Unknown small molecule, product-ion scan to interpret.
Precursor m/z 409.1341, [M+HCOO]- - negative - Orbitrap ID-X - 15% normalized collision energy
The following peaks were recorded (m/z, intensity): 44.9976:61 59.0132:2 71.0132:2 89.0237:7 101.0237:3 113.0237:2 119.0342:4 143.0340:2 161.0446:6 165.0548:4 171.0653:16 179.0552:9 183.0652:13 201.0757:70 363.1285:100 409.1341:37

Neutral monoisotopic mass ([M+HCOO]-): 409.1341 - 44.9982 = 364.1359 Da
Within 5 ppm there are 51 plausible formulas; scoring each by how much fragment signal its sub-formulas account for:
C15H24O10 -2.9 ppm, 100%
C17H27ClFO3P -3.1 ppm, 97%
C10H21N8O5P -3.7 ppm, 100%
C11H21ClN8O4 -4.2 ppm, 100%
Rather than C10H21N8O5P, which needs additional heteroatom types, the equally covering C15H24O10 is selected (-2.9 ppm, RDBE 4).
Product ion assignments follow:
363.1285 C15H23O10-, loss of formic acid from the adduct (CH2O2)
201.0757 C9H13O5-, loss of C7H12O7
183.0652 C9H11O4-, loss of C7H14O8
179.0552 C6H11O6-, loss of C10H14O6
171.0653 C8H11O4-, loss of C8H14O8
161.0446 C6H9O5-, loss of C10H16O7
119.0342 C4H7O4-, loss of C12H18O8
89.0237 C3H5O3-, loss of C13H20O9
44.9976 CHO2-, loss of C15H24O10
Annotation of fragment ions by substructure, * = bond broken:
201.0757 *OC1OCCC2C(O)C3OC3(CO)C12
183.0652 *C1OCCC2C(O)C3OC3(CO)C12
179.0552 *OC1OC(CO)C(O)C(O)C1O
161.0446 *C1OC(CO)C(O)C(O)C1O
Everything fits Dihydrocatalpol, C15H24O10, SMILES OCC1OC(OC2OCCC3C(O)C4OC4(CO)C23)C(O)C(O)C1O.
